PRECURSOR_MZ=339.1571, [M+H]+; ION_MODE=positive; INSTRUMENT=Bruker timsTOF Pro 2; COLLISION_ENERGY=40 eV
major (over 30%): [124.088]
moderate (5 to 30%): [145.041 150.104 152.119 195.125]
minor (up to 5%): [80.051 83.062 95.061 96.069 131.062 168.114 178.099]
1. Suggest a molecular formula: C17H18N6O2
2. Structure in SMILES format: Cc1cc(N2CCC(NC(=O)c3n[nH]c4ccccc34)C2=O)n(C)n1
